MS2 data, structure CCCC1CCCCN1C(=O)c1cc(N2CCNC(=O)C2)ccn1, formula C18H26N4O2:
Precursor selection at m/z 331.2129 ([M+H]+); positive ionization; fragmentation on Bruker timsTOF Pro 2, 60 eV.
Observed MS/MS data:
78.0350	4	C5H4N+
80.0506	5	C5H6N+
93.0455	4	C5H5N2+
99.0561	15	C4H7N2O+
105.0456	8	C6H5N2+
107.0615	9	C6H7N2+
119.0613	23	C7H7N2+
121.0769	14	C7H9N2+
122.0721	6	C6H8N3+
131.0611	10	C8H7N2+
132.0592	6
135.0562	4	C7H7N2O+
146.0718	19	C8H8N3+
148.0877	46	C8H10N3+
149.0718	7	C8H9N2O+
158.0718	5	C9H8N3+
159.0796	9
176.0827	100	C9H10N3O+
194.0931	6
203.0933	10	C10H11N4O+
